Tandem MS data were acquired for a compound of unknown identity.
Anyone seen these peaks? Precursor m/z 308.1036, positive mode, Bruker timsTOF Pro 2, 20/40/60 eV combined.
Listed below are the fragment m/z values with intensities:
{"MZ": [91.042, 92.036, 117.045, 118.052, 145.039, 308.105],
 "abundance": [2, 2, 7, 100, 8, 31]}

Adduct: [M+H]+
Precursor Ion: C17H14N3O3+
Formula: C17H13N3O3
Smiles: O=C1CCc2ccc(OC(=O)c3ccn4ccnc4c3)cc2N1
